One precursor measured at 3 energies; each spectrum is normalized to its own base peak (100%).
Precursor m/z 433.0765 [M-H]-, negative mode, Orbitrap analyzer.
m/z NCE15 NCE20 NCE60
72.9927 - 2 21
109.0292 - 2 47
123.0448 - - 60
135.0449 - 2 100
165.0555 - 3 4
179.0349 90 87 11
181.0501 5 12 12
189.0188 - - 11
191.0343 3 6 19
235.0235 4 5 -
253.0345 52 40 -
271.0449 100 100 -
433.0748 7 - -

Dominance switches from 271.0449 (C11H11O8-) to 135.0449 (C8H7O2-) across the collision energy range.
Fragments	271.0449 C11H11O8-; 253.0345 C11H9O7-; 191.0343 C10H7O4-; 189.0188 C10H5O4-; 181.0501 C9H9O4-; 179.0349 C9H7O4-; 135.0449 C8H7O2-; 123.0448 C7H7O2-
Formula	C20H18O11
Name	Fukinolic acid
Smiles	O=C(C=Cc1ccc(O)c(O)c1)OC(C(=O)O)C(O)(Cc1ccc(O)c(O)c1)C(=O)O
Reported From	Actaea racemosa, Petasites japonicus, among others
